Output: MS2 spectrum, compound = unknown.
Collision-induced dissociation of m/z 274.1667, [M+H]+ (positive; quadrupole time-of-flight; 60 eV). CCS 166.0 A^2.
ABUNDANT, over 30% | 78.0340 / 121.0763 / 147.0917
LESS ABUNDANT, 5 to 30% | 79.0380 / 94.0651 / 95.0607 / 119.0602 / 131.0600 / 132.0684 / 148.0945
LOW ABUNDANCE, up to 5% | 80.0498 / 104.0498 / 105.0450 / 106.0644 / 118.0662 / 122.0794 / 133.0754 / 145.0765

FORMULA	C14H19N5O
SMILES	Cc1noc(C(C)N2CCN(c3ccccn3)CC2)n1
